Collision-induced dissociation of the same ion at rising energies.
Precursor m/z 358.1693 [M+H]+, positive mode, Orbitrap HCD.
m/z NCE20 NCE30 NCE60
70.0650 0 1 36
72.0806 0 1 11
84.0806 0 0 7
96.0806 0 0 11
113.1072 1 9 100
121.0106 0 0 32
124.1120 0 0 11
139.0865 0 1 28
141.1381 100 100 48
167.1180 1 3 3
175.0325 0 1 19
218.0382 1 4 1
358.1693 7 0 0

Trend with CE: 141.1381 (C8H17N2+) dominant early, 113.1072 (C6H13N2+) dominant late.
{"formula": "C18H23N5OS", "smiles": "O=C(NCc1nnc(-c2ccccc2)s1)N1CCC(N2CCCC2)C1"}
